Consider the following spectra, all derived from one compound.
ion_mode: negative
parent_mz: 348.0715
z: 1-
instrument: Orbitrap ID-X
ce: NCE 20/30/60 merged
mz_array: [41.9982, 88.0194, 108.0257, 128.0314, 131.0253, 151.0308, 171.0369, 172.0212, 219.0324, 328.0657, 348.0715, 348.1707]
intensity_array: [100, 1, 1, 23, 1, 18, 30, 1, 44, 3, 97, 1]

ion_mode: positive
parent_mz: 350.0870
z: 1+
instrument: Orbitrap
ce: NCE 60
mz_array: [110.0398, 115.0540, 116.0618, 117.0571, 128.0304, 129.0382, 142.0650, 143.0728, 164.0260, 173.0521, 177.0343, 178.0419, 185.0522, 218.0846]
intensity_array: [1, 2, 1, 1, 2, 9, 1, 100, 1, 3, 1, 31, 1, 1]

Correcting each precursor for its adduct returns 349.0788 from 348.0715 as [M-H]-; 349.0797 from 350.0870 as [M+H]+.
Question: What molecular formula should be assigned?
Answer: C17H14ClF2N3O
Question: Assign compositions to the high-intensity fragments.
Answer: from the [M+H]+ precursor, 178.0419 C10H9ClN+, 143.0728 C10H9N+, 129.0382 C6H5F2N+
Question: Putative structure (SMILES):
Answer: O=C(NCCc1c[nH]c2ccc(Cl)cc12)C(F)(F)c1cccnc1
